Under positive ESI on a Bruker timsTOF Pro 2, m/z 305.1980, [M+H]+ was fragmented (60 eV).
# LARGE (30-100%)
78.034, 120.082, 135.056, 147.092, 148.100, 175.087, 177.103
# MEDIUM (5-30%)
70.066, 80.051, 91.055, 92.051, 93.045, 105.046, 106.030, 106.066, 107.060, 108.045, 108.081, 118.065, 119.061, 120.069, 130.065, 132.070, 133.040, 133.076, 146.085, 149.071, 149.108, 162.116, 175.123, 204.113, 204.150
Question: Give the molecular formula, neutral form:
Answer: C16H24N4O2
Question: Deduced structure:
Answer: O=C(c1ccc(N2CCCC2)nc1)N1CCN(CCO)CC1
